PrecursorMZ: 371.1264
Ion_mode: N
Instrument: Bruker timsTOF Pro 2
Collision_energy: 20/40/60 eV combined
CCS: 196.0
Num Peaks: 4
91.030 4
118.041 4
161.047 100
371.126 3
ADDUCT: [M-H]-
FORMULA: C20H16N6O2
SMILES: Cc1ccc(-c2ccncc2)cc1NC(=O)c1ccnc2c(C(N)=O)cnn12
